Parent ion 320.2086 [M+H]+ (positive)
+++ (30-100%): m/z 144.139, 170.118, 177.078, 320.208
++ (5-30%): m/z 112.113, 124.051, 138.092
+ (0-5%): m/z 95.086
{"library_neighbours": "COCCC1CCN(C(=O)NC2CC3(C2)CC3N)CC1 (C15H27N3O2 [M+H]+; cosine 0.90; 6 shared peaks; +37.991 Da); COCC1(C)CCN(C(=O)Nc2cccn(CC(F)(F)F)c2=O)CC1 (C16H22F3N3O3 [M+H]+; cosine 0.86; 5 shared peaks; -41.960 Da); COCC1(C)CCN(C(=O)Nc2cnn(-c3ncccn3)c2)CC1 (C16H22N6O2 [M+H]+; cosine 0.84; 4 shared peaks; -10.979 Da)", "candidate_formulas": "C16H25N5O2 (+1.6 ppm), C11H25F4N5O (+5.6 ppm), C14H24F3N5 (+9.2 ppm), C11H23F2N9 (-9.8 ppm); 11 CHNOPSFCl formulas within 10 ppm", "formula": "C16H25N5O2", "smiles": "COCCC1CCN(C(=O)Nc2cc(C)n(CCC#N)n2)CC1", "instrument": "Bruker timsTOF Pro 2", "collision_energy": "20 eV", "ccs": "185.7"}
